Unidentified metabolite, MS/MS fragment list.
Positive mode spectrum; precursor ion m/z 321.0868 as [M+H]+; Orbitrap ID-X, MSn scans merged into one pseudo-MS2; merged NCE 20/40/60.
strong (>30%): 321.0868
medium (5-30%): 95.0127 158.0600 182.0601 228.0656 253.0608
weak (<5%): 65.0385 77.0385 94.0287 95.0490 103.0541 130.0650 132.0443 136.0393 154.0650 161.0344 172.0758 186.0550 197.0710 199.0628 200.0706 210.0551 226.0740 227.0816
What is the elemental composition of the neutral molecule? C18H12N2O4
In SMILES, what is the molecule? O=C(Nc1ccc(-c2nc3ccccc3o2)c(O)c1)c1ccco1
